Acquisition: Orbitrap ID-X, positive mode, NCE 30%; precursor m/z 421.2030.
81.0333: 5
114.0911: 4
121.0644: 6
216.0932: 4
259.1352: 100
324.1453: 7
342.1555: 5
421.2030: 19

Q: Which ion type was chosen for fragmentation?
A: [M+H]+
Q: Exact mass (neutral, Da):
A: 420.1962
Q: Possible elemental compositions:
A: C14H23F3N10O2 (-0.1 ppm), C16H35ClF2N4S2 (-0.6 ppm), C24H25FN4O2 (-1.0 ppm), C13H30F2N6O5S (-2.2 ppm), C20H34Cl2F4 (-3.9 ppm); 65 CHNOPSFCl formulas within 5 ppm
Q: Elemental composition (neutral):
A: C24H25FN4O2
Q: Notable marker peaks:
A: 121.0644 = methoxybenzyl
Q: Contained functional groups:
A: amide, methoxy, benzene ring, piperazine, aryl fluoride
Q: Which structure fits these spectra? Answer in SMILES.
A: COc1ccc(CCC(=O)N2CCN(c3ccc(-c4ccc(F)cc4)nn3)CC2)cc1
